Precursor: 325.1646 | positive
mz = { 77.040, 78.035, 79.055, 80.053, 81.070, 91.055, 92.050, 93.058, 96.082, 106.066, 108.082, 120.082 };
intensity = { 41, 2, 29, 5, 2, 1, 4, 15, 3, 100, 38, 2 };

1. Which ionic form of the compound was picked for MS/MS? [M+H]+
2. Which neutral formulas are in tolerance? C11H17FN10O (+0.7 ppm), C16H19F3N4 (+3.5 ppm), C10H21F5N4O2 (-3.5 ppm), C15H29FO2S2 (-6.1 ppm), C21H24OS (+7.8 ppm); 33 CHNOPSFCl formulas within 10 ppm
3. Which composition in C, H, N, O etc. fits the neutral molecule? C16H19F3N4
4. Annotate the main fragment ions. 108.082 C7H10N+, 106.066 C7H8N+, 92.050 C6H6N+, 79.055 C6H7+, 77.040 C6H5+
5. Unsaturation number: 8
6. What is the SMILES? C1CCC(n2ccc(C(F)(F)F)n2)CN1Cc1cncc(C)c1
7. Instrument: Bruker timsTOF Pro 2
8. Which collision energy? 60 eV
9. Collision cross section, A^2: 169.1
